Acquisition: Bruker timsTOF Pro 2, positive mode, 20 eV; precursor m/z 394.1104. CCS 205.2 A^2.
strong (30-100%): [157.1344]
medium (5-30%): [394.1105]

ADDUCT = [M+H]+
CANDIDATE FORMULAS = C14H23N3O6S2 (+0.8 ppm), C17H20ClN5O2S (+1.3 ppm), C13H18F6N3O2P (-2.4 ppm), C14H15F4N5O4 (-7.4 ppm); 146 CHNOPSFCl formulas within 10 ppm
FORMULA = C17H20ClN5O2S
SMILES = CN(C(=O)Nc1nnc(-c2cccc(Cl)c2)s1)C1CCN2CCOC1C2
